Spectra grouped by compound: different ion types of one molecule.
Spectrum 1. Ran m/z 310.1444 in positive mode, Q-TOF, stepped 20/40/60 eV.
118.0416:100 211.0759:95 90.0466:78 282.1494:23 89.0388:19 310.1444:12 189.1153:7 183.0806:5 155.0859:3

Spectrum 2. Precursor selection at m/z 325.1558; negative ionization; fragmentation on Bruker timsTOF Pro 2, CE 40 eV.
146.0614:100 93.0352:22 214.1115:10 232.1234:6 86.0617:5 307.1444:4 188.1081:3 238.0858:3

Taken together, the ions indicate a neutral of 326.1637 from 310.1444 as [M+H-NH3]+; 326.1631 from 325.1558 as [M-H]-.
MolecularFormula:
C19H22N2O3
Formula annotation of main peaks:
from the [M-H]- precursor, 232.1234 C13H16N2O2-; 214.1115 C13H14N2O-; 146.0614 C9H8NO-; 93.0352 C6H5O-; 86.0617 C4H8NO-
Annotated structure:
CC(C)(CNC(=O)c1ccc(COc2ccccc2)cc1)C(N)=O
